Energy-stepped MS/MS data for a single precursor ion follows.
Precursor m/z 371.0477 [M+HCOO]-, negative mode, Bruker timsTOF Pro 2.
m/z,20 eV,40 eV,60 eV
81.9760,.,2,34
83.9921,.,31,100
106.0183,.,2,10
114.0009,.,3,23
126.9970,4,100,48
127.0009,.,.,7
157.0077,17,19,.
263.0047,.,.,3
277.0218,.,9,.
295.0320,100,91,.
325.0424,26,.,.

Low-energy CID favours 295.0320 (C13H12ClN2O2S-), whereas high-energy CID favours 83.9921 (C3H2NS-).
Formula	C14H15ClN2O3S
Smiles	O=C(NCC(CO)c1ccc(Cl)cc1)c1csc(CO)n1
